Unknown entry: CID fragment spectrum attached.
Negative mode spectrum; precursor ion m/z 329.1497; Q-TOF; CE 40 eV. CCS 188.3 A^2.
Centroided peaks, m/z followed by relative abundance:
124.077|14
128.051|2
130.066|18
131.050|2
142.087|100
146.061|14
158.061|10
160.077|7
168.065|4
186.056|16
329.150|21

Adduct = [M-H]-
Formula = C18H22N2O4
Smiles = O=C(CN1C(=O)CCc2ccccc21)NC1CCC(C(=O)O)CC1
